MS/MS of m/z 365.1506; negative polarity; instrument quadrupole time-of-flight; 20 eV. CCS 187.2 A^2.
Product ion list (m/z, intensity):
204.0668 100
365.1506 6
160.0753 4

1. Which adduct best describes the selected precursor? [M-H]-
2. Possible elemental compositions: C21H22N2O4 (-0.2 ppm), C12H24FN6O4P (-0.5 ppm), C16H25F3N2O2S (-2.8 ppm), C21H25ClF2O (+4.6 ppm), C18H32Cl2OS (+7.6 ppm); 80 CHNOPSFCl formulas within 10 ppm
3. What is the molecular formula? C21H22N2O4
4. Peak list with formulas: 204.0668 C11H10NO3-; 160.0753 C10H10NO-
5. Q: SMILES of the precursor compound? CC(NC(=O)COC(=O)c1cccc(N2CCCC2=O)c1)c1ccccc1
